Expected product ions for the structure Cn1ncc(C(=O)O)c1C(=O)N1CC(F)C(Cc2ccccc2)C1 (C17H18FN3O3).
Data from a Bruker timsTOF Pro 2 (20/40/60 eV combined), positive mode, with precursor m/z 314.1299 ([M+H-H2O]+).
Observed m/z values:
strong (>30%): 91.054 [C7H7+] 109.040 [C5H5N2O+] 137.035 [C6H5N2O2+]
medium (5-30%): 82.028 [C4H4NO+] 129.070 [C10H9+] 141.070 [C11H9+] 164.046 [C7H6N3O2+] 314.131 [C17H17FN3O2+]
